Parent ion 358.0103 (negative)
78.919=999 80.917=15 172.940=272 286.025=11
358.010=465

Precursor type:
[M-H]-
What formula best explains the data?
C14H15BrFNO4
Please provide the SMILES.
O=C(O)CN(C(=O)c1cc(F)ccc1Br)C1CCOCC1
Common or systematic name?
2-[1-(2-bromo-5-fluorophenyl)-N-(oxan-4-yl)formamido]acetic acid
MS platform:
Bruker timsTOF Pro 2
CE:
20/40/60 eV combined
Collision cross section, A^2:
170.8
